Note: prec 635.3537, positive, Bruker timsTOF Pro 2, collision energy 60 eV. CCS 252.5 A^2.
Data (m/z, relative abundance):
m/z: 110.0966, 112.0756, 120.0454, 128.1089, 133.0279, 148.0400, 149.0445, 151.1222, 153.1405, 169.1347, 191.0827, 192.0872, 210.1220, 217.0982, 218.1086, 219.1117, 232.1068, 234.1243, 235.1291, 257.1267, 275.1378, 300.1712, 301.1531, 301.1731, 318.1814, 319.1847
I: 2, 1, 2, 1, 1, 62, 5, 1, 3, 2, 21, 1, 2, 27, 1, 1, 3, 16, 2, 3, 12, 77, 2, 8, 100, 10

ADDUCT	[2M+H]+
NEUTRAL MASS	317.1739
FORMULA	C17H23N3O3
PRECURSOR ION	C34H47N6O6+
SMILES	NC(=O)c1cccc(C(=O)N2CCN(C3CCCC3O)CC2)c1
